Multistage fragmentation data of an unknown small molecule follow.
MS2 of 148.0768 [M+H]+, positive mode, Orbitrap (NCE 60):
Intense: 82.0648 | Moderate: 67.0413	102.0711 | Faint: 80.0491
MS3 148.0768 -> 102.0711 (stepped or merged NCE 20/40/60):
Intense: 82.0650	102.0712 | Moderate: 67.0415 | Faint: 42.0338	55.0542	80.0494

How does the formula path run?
C6H11FNO2+ -(CH2O2)-> C5H9FN+
Question: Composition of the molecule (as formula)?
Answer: C6H10FNO2
Question: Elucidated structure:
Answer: CN1CC(F)CC1C(=O)O
